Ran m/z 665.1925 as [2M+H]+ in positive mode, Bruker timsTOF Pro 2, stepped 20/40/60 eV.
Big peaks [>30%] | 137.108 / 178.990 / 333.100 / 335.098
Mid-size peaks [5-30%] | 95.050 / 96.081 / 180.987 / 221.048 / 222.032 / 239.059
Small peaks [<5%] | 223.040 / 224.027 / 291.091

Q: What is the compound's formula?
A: C17H17ClN2O3
Q: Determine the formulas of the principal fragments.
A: 333.100 C17H18ClN2O3+, 178.990 C9H4ClO2+, 137.108 C8H13N2+
Q: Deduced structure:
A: O=C1CC2(CCC2)N(C(=O)c2ccc(Cl)c3occc23)CCN1
